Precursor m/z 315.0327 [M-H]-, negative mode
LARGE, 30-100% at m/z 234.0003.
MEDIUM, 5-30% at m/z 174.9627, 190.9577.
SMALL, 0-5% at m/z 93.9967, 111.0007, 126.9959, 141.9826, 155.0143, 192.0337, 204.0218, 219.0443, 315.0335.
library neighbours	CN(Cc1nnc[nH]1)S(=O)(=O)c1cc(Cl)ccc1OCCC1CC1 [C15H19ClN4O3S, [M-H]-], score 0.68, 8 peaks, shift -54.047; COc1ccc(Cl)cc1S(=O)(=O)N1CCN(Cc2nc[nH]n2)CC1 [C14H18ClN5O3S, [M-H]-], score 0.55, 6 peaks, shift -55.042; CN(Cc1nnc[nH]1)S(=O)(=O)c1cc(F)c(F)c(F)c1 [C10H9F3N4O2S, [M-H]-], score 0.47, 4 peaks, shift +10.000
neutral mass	316.0397
candidate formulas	C11H13ClN4O3S (+0.9 ppm), C14H9ClF4N2 (+3.0 ppm), C9H9FN6O4S (+3.1 ppm), C20H12S2 (+6.1 ppm); 84 CHNOPSFCl formulas within 10 ppm
formula	C11H13ClN4O3S
smiles	COc1ccc(Cl)cc1S(=O)(=O)N(C)Cc1nnc[nH]1
instrument	Bruker timsTOF Pro 2
collision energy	stepped 20/40/60 eV
ccs	161.9
